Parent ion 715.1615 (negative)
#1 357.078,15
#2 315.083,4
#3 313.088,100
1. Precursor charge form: [2M-H]-
2. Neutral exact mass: 358.0851
3. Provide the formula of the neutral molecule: C16H20Cl2N2O3
4. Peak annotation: 357.078 C16H19Cl2N2O3-, 313.088 C15H19Cl2N2O-
5. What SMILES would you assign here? CNC(=O)CC1CCN(C(C(=O)O)c2cc(Cl)cc(Cl)c2)CC1
6. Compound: 2-(3,5-dichlorophenyl)-2-{4-[(methylcarbamoyl)methyl]piperidin-1-yl}acetic acid
7. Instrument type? Bruker timsTOF Pro 2
8. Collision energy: 20/40/60 eV combined
9. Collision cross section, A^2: 261.1
